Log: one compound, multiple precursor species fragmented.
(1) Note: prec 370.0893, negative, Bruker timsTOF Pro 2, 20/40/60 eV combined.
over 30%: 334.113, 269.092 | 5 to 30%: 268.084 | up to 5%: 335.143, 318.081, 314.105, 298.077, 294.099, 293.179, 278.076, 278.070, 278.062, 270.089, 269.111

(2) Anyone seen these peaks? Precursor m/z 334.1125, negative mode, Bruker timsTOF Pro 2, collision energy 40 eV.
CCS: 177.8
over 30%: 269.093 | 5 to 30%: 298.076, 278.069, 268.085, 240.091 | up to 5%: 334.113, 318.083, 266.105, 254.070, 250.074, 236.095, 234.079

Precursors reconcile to 335.1199 from 370.0893 as [M+Cl]-, 335.1198 from 334.1125 as [M-H]-.
{"formula": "C15H15F2N5O2", "fragments": "from the [M-H]- precursor, 298.076 C14H9FN5O2-; 278.069 C14H8N5O2-; 269.093 C13H11N5O2-; 268.085 C13H10N5O2-; 250.074 C13H8N5O-", "smiles": "COc1cc(Nc2nc(C)nc3c2cnn3C)ccc1OC(F)F"}
